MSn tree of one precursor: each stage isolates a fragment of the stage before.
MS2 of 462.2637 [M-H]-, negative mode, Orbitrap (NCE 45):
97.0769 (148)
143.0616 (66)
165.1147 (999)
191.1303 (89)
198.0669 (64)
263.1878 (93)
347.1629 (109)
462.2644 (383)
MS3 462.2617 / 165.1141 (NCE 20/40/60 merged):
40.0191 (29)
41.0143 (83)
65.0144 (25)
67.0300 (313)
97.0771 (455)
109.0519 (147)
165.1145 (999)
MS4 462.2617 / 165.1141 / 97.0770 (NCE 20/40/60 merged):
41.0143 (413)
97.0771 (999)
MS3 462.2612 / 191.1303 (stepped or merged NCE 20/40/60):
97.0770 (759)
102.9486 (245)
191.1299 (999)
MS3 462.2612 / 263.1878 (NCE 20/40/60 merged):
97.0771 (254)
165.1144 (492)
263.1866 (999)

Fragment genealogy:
C25H32N7O2-, minus C17H19N3O2 gives C8H13N4-
C25H32N7O2-, minus C15H17N3O2 gives C10H15N4-
C25H32N7O2-, minus C11H9N3O gives C14H23N4O-
1. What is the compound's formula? C25H33N7O2
2. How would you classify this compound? Azoles / Imidazoles
3. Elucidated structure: CCCCNc1ncc(C(=O)NCc2ccc(-n3ccnc3)cc2)c(NC2CCC(O)CC2)n1
